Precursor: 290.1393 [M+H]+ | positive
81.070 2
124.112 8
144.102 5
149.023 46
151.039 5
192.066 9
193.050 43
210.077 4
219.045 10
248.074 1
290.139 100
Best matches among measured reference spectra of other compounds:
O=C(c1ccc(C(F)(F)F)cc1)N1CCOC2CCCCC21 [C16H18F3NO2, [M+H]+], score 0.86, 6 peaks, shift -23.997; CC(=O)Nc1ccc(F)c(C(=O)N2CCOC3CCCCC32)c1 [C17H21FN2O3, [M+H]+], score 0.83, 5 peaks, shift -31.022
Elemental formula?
C16H19NO4
Annotate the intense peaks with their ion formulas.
193.050 C10H9O4+; 192.066 C10H10NO3+; 151.039 C8H7O3+; 149.023 C8H5O3+; 124.112 C8H14N+
Compound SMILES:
O=C(O)c1cccc(C(=O)N2CCOC3CCCCC32)c1
Library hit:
3-(octahydro-2H-1,4-benzoxazine-4-carbonyl)benzoic acid
Instrument:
Bruker timsTOF Pro 2
CE:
20 eV
Collision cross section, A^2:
168.7
